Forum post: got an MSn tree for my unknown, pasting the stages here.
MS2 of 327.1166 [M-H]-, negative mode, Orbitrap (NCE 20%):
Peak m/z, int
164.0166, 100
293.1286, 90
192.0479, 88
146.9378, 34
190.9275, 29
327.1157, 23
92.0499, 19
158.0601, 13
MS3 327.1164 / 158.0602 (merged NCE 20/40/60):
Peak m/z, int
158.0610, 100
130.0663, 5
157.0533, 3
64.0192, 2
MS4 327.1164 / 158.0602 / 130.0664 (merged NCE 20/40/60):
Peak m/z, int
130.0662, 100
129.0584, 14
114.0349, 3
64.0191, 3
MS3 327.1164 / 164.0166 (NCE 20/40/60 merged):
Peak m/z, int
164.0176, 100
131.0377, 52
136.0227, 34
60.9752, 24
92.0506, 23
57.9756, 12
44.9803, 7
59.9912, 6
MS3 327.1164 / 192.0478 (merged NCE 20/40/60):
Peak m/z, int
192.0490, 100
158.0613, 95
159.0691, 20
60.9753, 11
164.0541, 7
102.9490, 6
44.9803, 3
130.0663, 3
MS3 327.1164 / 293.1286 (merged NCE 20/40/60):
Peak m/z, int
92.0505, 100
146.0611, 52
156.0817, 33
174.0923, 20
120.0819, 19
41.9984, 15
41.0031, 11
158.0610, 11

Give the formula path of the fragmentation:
C18H19N2O2S-, minus C10H13NO gives C8H6NOS-
C18H19N2O2S-, minus C8H9NO gives C10H10NOS-
C18H19N2O2S-, minus H2S gives C18H17N2O2-
Which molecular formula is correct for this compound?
C18H20N2O2S
In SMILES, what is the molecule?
Cc1ccc(NC(=O)CSCC(=O)Nc2ccccc2)c(C)c1
